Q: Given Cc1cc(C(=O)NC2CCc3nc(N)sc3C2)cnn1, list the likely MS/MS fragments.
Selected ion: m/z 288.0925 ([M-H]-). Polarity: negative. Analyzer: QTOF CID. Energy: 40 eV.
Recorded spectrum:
93.046 | 100% C5H5N2-; 117.046 | 5%; 151.034 | 11% C7H7N2S-; 162.067 | 10% C8H8N3O-
Collision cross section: 172.8
